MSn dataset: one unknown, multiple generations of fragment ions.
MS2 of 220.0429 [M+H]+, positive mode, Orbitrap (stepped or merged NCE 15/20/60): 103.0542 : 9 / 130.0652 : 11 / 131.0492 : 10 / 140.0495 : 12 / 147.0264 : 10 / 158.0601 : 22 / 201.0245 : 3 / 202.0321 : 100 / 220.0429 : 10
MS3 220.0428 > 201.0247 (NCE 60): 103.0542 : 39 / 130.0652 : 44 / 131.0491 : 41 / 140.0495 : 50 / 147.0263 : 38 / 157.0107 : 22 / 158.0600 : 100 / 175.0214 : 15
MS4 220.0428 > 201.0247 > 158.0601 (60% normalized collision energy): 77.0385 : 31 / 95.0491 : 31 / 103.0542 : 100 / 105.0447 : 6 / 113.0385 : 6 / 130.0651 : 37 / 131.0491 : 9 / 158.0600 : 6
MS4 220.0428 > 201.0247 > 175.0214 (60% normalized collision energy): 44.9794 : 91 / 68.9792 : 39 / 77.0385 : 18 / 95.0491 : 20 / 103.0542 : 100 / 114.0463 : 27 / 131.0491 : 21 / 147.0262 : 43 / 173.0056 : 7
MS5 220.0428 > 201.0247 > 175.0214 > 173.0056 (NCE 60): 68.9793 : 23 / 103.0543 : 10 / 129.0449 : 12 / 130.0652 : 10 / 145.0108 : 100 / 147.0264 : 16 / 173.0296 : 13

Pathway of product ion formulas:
C11H10NO2S+ -(H3O)-> C11H7NOS+ -(CN)-> C10H7OS+ -(H2)-> C10H5OS+
formula: C11H9NO2S
smiles: O=C(O)c1ncsc1Cc1ccccc1
